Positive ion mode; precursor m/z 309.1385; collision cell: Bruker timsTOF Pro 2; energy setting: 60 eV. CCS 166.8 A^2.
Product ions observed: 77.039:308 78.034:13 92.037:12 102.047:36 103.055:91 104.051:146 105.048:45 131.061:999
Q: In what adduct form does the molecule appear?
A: [M+H]+
Q: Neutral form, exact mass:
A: 308.1307
Q: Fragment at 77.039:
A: C6H5+
Q: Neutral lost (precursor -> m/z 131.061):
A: C6H14N2O2S
Q: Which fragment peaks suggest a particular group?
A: 77.039 = phenyl
Q: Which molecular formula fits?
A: C14H20N4O2S
Q: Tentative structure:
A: CCNS(=O)(=O)C1CCN(Cc2cccc3cn[nH]c23)C1
